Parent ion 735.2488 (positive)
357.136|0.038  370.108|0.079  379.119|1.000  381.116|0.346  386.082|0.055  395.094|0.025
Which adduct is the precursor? [2M+Na]+. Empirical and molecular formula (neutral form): C20H21ClN2O2. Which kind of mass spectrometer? Bruker timsTOF Pro 2. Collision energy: 20 eV. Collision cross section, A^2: 272.1.
